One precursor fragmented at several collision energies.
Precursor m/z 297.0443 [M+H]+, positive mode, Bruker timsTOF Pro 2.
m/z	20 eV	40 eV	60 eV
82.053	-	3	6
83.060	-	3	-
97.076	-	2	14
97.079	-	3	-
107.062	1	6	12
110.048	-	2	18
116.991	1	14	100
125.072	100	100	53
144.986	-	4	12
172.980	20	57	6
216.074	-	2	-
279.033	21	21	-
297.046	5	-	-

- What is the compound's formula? C13H10ClFN2O3
- SMILES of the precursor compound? Cn1cccc(NC(=O)c2cc(F)cc(Cl)c2O)c1=O
- Compound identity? 3-chloro-5-fluoro-2-hydroxy-N-(1-methyl-2-oxo-1,2-dihydropyridin-3-yl)benzamide
